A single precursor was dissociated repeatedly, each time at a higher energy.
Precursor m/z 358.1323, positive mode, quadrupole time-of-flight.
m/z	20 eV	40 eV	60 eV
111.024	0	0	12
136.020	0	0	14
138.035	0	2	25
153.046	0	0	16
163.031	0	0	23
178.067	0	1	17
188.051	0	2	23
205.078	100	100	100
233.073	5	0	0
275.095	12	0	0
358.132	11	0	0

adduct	[M+H]+
fragments	275.095 C13H12FN4O2+, 205.078 C11H10FN2O+, 188.051 C11H7FNO+, 178.067 C10H9FNO+, 163.031 C8H4FN2O+, 153.046 C7H6FN2O+, 138.035 C7H5FNO+, 136.020 C7H3FNO+
formula	C17H16FN5O3
smiles	O=C(NC1CC1)c1noc(C2CCCN2c2nc3cc(F)ccc3o2)n1
